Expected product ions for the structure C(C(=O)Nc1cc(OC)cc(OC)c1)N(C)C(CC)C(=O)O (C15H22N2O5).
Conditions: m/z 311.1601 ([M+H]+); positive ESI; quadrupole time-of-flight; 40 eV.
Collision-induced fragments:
	(72.082,0.27) = C4H10N+
	(84.082,0.34) = C5H10N+
	(102.055,0.06) = C4H8NO2+
	(102.092,1.00) = C5H12NO+
	(130.087,0.39) = C6H12NO2+
	(154.087,0.03) = C8H12NO2+
	(166.087,0.03) = C9H12NO2+
	(194.119,0.04)
CCS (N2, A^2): 176.1
